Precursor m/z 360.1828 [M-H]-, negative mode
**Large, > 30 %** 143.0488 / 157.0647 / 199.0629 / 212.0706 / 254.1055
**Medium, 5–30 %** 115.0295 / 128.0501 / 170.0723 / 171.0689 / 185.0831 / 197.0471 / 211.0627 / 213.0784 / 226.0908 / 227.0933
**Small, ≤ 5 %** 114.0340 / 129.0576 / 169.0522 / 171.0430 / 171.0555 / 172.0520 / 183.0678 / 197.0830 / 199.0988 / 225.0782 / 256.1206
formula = C21H23N5O
fragments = 254.1055 C13H12N5O-, 213.0784 C11H9N4O-, 212.0706 C11H8N4O-, 211.0627 C11H7N4O-, 199.0629 C10H7N4O-, 197.0471 C10H5N4O-, 157.0647 C11H9O-, 143.0488 C10H7O-
smiles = Cc1ccccc1CN1CCN(C(=O)c2ccc(-c3ncn[nH]3)cc2)CC1
instrument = Bruker timsTOF Pro 2
collision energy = 60 eV
ccs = 204.3
